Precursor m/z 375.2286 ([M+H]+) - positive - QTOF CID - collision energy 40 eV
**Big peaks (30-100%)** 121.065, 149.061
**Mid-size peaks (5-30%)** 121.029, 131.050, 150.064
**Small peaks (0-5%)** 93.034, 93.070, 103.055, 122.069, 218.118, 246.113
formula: C21H30N2O4
smiles: CCOc1ccccc1C(=O)N1CCCC1C(=O)N1CCCC(OC)CC1
name: 1-[1-(2-ethoxybenzoyl)pyrrolidine-2-carbonyl]-4-methoxyazepane
